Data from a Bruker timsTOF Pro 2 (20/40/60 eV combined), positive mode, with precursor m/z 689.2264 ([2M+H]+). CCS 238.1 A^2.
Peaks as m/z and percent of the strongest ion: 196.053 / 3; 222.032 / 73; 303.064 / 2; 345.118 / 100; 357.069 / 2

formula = C16H19ClF2N2O2
smiles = CCCN(CC(F)F)C(=O)c1cc(N2CCCC2=O)ccc1Cl
